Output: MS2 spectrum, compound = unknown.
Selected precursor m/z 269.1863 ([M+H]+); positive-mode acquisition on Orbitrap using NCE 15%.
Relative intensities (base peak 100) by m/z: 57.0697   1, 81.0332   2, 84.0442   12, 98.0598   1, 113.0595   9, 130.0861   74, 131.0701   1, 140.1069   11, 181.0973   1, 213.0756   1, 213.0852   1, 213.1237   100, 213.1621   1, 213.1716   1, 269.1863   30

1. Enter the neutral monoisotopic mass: 268.1787
2. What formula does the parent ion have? C14H25N2O3+
3. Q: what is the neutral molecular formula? C14H24N2O3
4. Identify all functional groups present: amide, lactam, methoxy
5. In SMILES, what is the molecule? COCC1(C(=O)NC2CC(=O)N(C(C)(C)C)C2)CC1
